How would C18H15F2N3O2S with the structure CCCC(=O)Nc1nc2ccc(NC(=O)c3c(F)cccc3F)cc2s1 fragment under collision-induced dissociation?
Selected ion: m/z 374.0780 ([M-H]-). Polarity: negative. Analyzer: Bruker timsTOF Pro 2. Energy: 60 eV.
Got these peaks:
**over 30%** 93.0149 [C6H2F-]; 113.0209 [C6H3F2-]; 190.0090; 224.0391; 230.0087; 257.0194
**5 to 30%** 223.0547; 251.0508
